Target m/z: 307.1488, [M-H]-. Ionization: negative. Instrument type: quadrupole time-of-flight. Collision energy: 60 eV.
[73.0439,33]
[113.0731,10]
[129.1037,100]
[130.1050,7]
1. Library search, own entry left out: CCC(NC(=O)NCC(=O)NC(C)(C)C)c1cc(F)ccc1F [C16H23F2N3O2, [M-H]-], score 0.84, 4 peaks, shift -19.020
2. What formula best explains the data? C16H24N2O2S
3. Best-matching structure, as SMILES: c1cc(CSCC(=O)NCC(=O)NC(C)(C)C)ccc1C
